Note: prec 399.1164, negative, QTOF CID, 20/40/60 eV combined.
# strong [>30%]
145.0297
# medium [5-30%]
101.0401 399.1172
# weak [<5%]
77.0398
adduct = [M-H]-
candidate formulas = C21H18F2N2O4 (+0.5 ppm), C21H24ClF3S (-0.6 ppm), C17H28ClF2O2PS (+8.1 ppm); 175 CHNOPSFCl formulas within 10 ppm
formula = C21H18F2N2O4
fragments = 145.0297 C9H5O2-; 101.0401 C8H5-; 77.0398 C6H5-
smiles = O=C(NC1CCN(c2ccccc2OC(F)F)C1)c1cc(=O)c2ccccc2o1
